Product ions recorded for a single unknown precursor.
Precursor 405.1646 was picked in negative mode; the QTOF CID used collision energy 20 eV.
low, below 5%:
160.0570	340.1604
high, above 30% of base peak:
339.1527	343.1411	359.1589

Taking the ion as [M+HCOO]-, the neutral mass is 405.1646 - 44.9982 = 360.1664 Da.
Elemental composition C17H23F3N2O3 (+0.9 ppm, RDBE 6), picked from 68 formulas within 10 ppm.
With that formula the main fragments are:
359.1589 C17H22F3N2O3-, loss of formic acid from the adduct (CH2O2)
339.1527 C17H21F2N2O3-, loss of CH3FO2
So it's Cc1ccc(CNC(=O)C2(CN)CCOCC2)c(OCC(F)(F)F)c1, which fits C17H23F3N2O3.
